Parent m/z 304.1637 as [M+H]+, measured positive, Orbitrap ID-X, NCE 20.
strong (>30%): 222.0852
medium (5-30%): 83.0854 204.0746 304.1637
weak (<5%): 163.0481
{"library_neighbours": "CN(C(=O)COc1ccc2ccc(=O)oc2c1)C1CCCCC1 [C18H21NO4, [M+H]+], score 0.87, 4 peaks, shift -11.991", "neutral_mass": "303.1558", "candidate_formulas": "C9H18FN9O2 (-1.1 ppm), C14H20F3N3O (+1.9 ppm), C10H22N7O2P (-2.8 ppm); 11 CHNOPSFCl formulas within 5 ppm", "formula": "C14H20F3N3O", "smiles": "C(=O)(Cn1nc(C(F)(F)F)cc1C)N(C)C1CCCCC1"}
